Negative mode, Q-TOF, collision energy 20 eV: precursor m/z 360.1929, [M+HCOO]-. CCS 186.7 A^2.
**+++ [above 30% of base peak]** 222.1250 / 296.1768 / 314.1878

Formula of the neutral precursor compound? C18H25N3O2
Give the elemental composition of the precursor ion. C19H26N3O4-
Main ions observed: 314.1878 C18H24N3O2-, 296.1768 C18H22N3O-, 222.1250 C11H16N3O2-
Note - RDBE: 8
Report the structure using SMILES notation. Cc1n[nH]c(C)c1CC(C)C(=O)NCC(O)Cc1ccccc1
